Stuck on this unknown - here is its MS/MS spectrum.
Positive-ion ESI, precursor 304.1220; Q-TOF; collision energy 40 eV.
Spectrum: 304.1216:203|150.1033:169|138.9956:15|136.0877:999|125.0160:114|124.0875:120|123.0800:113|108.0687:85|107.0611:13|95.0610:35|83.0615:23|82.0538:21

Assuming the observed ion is [M+H]+, M is 304.1220 - 1.0073 = 303.1147 Da.
Of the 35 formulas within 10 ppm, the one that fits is C16H18ClN3O (+2.9 ppm, RDBE 9).
Explaining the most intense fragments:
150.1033 C8H12N3+, loss of C8H7ClO
136.0877 C7H10N3+, loss of C9H9ClO
125.0160 C7H6Cl+, loss of C9H13N3O; chlorobenzyl
124.0875 C6H10N3+, loss of C10H9ClO
108.0687 C6H8N2+, loss of C10H11ClNO
95.0610 C5H7N2+, loss of C11H12ClNO
Fragment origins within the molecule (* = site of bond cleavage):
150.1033 *CCN(*)c1cc(C)nc(C)n1
136.0877 *CN(*)c1cc(C)nc(C)n1
125.0160 *C(*)c1ccc(Cl)cc1
124.0875 *N(*)c1cc(C)nc(C)n1
These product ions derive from Cc1cc(N2CCC(O)C2c2ccc(Cl)cc2)nc(C)n1, molecular formula C16H18ClN3O.
